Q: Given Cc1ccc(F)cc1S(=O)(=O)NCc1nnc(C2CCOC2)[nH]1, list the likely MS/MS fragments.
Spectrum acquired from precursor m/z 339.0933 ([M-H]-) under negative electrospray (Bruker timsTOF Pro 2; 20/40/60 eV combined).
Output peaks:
79.9820 7 H2NO2S-
124.0569 17
188.0189 100 C7H7FNO2S-
339.0943 19 C14H16FN4O3S-
